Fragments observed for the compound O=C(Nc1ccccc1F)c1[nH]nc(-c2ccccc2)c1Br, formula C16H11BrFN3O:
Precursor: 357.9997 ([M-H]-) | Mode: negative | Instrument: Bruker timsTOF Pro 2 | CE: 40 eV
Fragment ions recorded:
78.9196; 0.92 (Br-) | 117.9297; 0.27 | 141.0461; 0.06 (C9H5N2-) | 220.9719; 0.18 (C9H6BrN2-) | 245.9680; 0.02 | 258.0678; 0.02 (C16H8N3O-) | 259.0746; 0.05 (C16H9N3O-) | 337.9943; 1.00 (C16H9BrN3O-)
